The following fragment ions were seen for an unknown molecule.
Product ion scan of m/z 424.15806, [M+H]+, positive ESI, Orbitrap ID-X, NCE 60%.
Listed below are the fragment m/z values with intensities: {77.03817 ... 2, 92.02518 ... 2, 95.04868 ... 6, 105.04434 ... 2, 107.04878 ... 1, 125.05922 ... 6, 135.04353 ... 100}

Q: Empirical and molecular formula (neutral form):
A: C24H25NO4S
Q: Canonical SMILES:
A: COc1ccc(C(=O)CC(Sc2ccccc2N)c2ccc(OC)c(OC)c2)cc1
